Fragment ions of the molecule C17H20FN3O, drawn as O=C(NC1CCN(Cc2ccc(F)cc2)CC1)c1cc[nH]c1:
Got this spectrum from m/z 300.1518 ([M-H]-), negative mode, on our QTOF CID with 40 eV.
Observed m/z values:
DOMINANT, >30% at m/z 66.0347 [C4H4N-].
INTERMEDIATE, 5-30% at m/z 108.0340 [C5H4N2O-], 135.0551 [C7H7N2O-], 300.1523 [C17H19FN3O-].
CCS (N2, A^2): 185.1
